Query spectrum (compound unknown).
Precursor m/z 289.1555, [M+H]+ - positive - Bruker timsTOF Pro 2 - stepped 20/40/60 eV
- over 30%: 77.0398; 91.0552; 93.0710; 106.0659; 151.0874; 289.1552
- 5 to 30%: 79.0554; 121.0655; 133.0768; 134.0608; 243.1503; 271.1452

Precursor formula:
C16H21N2O3+
Can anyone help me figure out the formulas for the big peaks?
151.0874 C8H11N2O+; 106.0659 C7H8N+; 93.0710 C7H9+; 91.0552 C7H7+; 77.0398 C6H5+
Single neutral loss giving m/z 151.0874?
C8H10O2
Provide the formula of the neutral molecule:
C16H20N2O3
RDBE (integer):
8
2D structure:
CCc1cccc(C(=O)NC2CC3CC(C(=O)O)CC32)n1
What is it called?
rac-(1R,5R,6S)-6-(6-ethylpyridine-2-amido)bicyclo[3.2.0]heptane-3-carboxylic acid
